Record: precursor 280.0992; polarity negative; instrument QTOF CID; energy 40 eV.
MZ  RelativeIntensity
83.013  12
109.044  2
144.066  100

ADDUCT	[M-H]-
FORMULA	C14H16FNO4
SMILES	O=C(O)CC1COCCN1C(=O)Cc1cccc(F)c1
